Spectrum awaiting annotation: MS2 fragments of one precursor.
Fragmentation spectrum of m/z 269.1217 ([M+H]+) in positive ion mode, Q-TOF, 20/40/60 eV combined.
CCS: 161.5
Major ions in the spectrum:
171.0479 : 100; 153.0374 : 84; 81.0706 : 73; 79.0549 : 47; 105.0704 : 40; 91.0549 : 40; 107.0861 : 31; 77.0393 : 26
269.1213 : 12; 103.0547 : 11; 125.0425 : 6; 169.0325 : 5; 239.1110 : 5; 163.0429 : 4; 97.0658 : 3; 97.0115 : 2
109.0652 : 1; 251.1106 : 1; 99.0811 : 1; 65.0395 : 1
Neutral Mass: 268.1133
Precursor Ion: C14H21O3S+
Fragments: 171.0479 C8H11O2S+, 153.0374 C8H9OS+, 107.0861 C8H11+, 105.0704 C8H9+, 91.0549 C7H7+, 81.0706 C6H9+, 79.0549 C6H7+, 77.0393 C6H5+
Diagnostic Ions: 77.0393 = phenyl
Formula: C14H20O3S
Rdbe: 5
Groups: sulfone; benzene ring
Smiles: Cc1ccc(S(=O)(=O)CC2CCCCO2)cc1C
